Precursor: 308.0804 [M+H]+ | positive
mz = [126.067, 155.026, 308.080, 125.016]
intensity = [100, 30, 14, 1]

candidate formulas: C10H15FN3O5P (-0.7 ppm), C14H14ClN3O3 (+2.5 ppm), C11H21Cl2F2NS (-2.8 ppm), C10H7F2N9O (-3.4 ppm), C8H12F2N7O2P (-8.8 ppm); 60 CHNOPSFCl formulas within 10 ppm
formula: C14H14ClN3O3
groups: amide, methoxy, benzene ring, pyrimidine, aryl chloride
name: 2-(2-chloro-6-methoxyphenyl)-N-(6-methyl-2-oxo-1,2-dihydropyrimidin-4-yl)acetamide
smiles: c1(Cl)cccc(OC)c1CC(=O)Nc1cc(C)[nH]c(=O)n1
instrument: Bruker timsTOF Pro 2
collision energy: 20 eV
ccs: 169.4
